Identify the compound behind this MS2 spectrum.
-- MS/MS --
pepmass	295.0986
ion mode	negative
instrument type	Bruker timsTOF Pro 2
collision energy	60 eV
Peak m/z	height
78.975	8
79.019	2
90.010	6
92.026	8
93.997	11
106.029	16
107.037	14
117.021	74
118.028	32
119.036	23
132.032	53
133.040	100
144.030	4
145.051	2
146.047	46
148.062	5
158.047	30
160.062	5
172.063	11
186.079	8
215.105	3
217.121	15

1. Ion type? [M-H]-
2. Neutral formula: C11H16N6O2S
3. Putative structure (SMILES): CS(=O)(=O)N1CCCC1CNc1ncnc2nc[nH]c12
4. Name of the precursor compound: N-{[(2R)-1-methanesulfonylpyrrolidin-2-yl]methyl}-7H-purin-6-amine
